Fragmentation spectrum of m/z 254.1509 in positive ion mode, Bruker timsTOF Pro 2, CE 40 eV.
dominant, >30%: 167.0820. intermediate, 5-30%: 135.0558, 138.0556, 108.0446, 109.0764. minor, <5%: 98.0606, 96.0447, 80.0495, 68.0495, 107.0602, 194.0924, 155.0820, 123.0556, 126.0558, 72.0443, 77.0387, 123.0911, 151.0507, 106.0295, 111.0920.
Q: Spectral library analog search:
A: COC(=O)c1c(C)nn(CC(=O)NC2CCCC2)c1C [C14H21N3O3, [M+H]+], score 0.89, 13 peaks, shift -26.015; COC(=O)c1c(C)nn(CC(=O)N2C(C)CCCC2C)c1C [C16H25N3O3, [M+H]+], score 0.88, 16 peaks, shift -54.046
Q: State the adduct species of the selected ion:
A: [M+H]+
Q: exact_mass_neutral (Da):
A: 253.1426
Q: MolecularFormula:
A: C12H19N3O3
Q: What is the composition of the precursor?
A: C12H20N3O3+
Q: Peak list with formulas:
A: 167.0820 C8H11N2O2+; 138.0556 C7H8NO2+; 135.0558 C7H7N2O+; 109.0764 C6H9N2+; 108.0446 C6H6NO+
Q: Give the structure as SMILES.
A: CC(C)NC(=O)Cn1nc(C)c(C(=O)OC)c1C
